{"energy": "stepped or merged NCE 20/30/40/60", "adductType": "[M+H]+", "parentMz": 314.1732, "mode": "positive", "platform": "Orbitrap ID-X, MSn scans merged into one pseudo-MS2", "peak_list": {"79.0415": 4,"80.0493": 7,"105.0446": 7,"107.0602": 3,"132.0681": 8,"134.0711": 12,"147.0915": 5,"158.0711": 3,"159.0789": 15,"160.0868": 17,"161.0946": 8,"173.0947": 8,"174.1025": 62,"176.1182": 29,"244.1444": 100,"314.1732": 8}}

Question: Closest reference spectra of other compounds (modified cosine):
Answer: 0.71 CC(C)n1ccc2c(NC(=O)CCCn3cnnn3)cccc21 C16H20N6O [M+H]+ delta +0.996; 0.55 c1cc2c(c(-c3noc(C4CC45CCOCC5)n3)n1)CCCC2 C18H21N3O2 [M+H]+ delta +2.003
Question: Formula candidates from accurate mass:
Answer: C12H28FN3OS2 (+0.4 ppm), C12H20FN7O2 (-1.0 ppm), C15H19N7O (+2.6 ppm), C14H24ClN5O (-3.2 ppm); 13 CHNOPSFCl formulas within 5 ppm
Question: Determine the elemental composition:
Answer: C15H19N7O
Question: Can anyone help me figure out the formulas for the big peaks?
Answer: 244.1444 C14H18N3O+, 176.1182 C10H14N3+, 174.1025 C10H12N3+
Question: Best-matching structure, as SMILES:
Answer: CC(C)c1nc2ccc(NC(=O)CCCn3cnnn3)cc2[nH]1
